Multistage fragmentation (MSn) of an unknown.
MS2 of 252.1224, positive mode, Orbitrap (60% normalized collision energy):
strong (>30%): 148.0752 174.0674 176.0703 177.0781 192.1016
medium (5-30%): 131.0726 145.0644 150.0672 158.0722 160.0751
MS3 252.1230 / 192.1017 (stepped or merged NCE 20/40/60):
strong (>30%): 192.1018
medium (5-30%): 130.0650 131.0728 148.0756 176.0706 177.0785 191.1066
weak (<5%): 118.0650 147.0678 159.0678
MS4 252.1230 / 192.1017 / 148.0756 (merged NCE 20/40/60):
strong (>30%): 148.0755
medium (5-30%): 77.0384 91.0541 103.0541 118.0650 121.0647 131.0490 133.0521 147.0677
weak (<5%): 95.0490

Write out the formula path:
C13H18NO4+, minus C2H4O2 gives C11H14NO2+, minus C2H4O gives C9H10NO+
- Adduct: [M+H]+
- Which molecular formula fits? C13H17NO4
- Enter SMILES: COc1cc2c(cc1OC)C(CC(=O)O)NCC2
